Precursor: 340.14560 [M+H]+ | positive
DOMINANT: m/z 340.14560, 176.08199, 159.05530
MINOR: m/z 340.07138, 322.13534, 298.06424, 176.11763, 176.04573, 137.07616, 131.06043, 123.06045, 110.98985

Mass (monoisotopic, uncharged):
339.1383
Deduce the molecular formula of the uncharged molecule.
C19H18FN3O2
Main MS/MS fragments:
322.13534 C19H17FN3O+; 176.08199 C9H10N3O+; 159.05530 C9H7N2O+; 137.07616 C9H10F+; 123.06045 C8H8F+
Propose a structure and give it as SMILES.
c1(CCC(=O)NCc2nccnc2-c2ccoc2)ccc(F)c(C)c1
Instrument:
Orbitrap ID-X
Collision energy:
NCE 20%
